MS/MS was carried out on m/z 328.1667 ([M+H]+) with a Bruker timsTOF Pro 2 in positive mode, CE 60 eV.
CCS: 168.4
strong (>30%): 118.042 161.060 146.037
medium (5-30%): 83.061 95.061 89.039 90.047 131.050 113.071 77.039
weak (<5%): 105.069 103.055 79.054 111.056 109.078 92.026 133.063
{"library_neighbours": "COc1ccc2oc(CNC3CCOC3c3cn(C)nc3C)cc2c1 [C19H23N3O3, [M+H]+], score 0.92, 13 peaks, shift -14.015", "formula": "C18H21N3O3", "smiles": "COc1ccc2oc(CNC3CCOC3c3ccnn3C)cc2c1", "name": "(2S,3S)-N-[(5-methoxy-1-benzofuran-2-yl)methyl]-2-(1-methyl-1H-pyrazol-5-yl)oxolan-3-amine"}
